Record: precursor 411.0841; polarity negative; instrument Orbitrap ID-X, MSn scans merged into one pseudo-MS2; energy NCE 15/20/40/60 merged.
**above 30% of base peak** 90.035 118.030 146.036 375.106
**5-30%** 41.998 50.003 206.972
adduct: [M+Cl]-
formula: C18H15F3N4O2
fragments: 375.106 C18H14F3N4O2-, 146.036 C7H4N3O-, 118.030 C7H4NO-, 90.035 C6H4N-, 50.003 C3N-, 41.998 CNO-
smiles: C(CCn1nnc2ccccc2c1=O)C(=O)Nc1ccc(C(F)(F)F)cc1
